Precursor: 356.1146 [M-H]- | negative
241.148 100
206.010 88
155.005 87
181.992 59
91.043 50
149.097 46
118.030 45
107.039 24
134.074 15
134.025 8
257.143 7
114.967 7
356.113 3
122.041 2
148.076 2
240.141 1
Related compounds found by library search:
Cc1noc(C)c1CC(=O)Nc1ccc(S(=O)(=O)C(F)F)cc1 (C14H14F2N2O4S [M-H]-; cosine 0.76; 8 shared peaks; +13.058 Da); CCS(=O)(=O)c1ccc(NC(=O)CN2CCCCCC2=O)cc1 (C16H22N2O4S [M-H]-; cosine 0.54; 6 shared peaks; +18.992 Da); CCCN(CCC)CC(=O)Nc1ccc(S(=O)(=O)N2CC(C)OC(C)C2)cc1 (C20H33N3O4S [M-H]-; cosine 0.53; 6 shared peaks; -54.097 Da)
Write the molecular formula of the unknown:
C17H21F2NO3S
What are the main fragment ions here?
206.010 C7H6F2NO2S-; 181.992 C7H4NO3S-; 155.005 C6H5NO2S-; 149.097 C10H13O-; 118.030 C7H4NO-
What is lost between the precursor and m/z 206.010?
C10H14O
Notes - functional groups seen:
amide; sulfone; benzene ring
Connectivity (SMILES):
CC(C)=CC1C(C(=O)Nc2ccc(S(=O)(=O)C(F)F)cc2)C1(C)C
Instrument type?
Bruker timsTOF Pro 2
CE:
40 eV
CCS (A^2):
190.7
